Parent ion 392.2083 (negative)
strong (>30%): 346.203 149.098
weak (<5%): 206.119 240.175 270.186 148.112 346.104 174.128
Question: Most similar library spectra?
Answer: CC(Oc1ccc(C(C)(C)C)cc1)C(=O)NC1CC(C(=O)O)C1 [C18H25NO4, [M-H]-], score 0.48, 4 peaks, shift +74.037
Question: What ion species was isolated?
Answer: [M+HCOO]-
Question: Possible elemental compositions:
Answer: C20H29NO4 (+1.3 ppm), C18H34FNS2 (-4.5 ppm), C21H30FNS (+5.2 ppm), C13H26FN7O3 (+5.7 ppm), C17H33NO4S (-8.4 ppm); 21 CHNOPSFCl formulas within 10 ppm
Question: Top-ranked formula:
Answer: C20H29NO4
Question: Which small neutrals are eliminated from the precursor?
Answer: CH2O2 (formic acid from the adduct) to 346.203
Question: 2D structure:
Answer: Cc1ccc(C(C)C)c(OCC(=O)NC2CC(O)C23CCOCC3)c1
Question: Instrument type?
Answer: Bruker timsTOF Pro 2
Question: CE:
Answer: stepped 20/40/60 eV
Question: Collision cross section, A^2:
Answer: 194.7
